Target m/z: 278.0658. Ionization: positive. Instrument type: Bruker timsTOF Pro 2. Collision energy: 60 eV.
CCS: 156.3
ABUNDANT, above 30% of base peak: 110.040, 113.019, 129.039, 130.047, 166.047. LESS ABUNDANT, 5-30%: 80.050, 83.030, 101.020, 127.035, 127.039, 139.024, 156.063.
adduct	[M+H]+
formula	C11H13F2NO3S
smiles	S(=O)(=O)(CC)C(C)C(=O)Nc1ccc(F)c(F)c1
